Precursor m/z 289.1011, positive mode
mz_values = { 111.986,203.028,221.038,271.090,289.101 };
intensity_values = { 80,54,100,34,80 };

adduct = [M+H]+
neutral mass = 288.0932
candidate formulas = C15H16N2O2S (+2.0 ppm), C10H11F3N6O (-2.8 ppm), C20H13FO (-4.2 ppm), C15H13FN2O3 (+9.7 ppm); 43 CHNOPSFCl formulas within 10 ppm
formula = C15H16N2O2S
neutral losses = H2O (water) to 271.090
rdbe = 9
smiles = c1cc(NC(=O)c2cscn2)ccc1OC1CCCC1
instrument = Bruker timsTOF Pro 2
collision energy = 20 eV
ccs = 172.7
